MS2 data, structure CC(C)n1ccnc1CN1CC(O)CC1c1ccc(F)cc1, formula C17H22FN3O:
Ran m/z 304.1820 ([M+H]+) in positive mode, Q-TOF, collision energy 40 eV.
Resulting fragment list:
69.0452:2[C3H5N2+] 81.0450:100[C4H5N2+] 109.0455:41[C7H6F+] 111.0928:3[C6H11N2+] 123.0926:55 135.0606:2[C9H8F+] 147.0614:20[C10H8F+] 149.0770:12[C10H10F+] 159.0612:3[C11H8F+] 164.0881:3[C10H11FN+] 176.0877:17[C11H11FN+] 194.0986:8[C11H13FNO+]
Ion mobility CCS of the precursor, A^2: 169.1
